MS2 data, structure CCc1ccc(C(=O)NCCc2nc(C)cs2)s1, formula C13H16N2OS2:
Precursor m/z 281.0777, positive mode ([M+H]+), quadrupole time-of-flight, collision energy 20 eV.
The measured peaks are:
Abundant [30-100%]	126.0379 [C6H8NS+] 139.0220 [C7H7OS+]
Less abundant [5-30%]	128.0343 156.0484 [C7H10NOS+] 281.0780 [C13H17N2OS2+]
Low abundance [0-5%]	169.0436 [C7H9N2OS+]
CCS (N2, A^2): 164.4
